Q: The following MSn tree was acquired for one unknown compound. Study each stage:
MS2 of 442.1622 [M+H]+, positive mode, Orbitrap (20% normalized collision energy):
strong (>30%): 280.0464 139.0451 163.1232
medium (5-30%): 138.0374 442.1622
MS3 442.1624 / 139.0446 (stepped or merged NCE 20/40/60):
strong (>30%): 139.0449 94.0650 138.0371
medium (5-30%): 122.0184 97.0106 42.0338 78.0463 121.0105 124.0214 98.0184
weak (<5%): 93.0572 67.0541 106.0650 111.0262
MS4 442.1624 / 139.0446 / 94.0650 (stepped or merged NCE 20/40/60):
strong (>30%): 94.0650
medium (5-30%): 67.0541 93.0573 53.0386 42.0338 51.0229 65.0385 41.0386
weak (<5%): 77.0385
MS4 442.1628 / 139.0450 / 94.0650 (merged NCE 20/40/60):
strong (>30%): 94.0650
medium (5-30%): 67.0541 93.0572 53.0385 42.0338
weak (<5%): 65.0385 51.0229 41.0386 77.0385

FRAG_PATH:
C23H28N3O2S2+, minus C16H19N2O2S gives C7H9NS+, minus CHS gives C6H8N+
C23H28N3O2S2+, minus C16H19N2O2S gives C7H9NS+, minus CHS gives C6H8N+
1. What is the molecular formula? C23H27N3O2S2
2. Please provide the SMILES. CC(NS(=O)(=O)c1ccccc1)C(c1cccs1)N1CCN(c2ccccc2)CC1
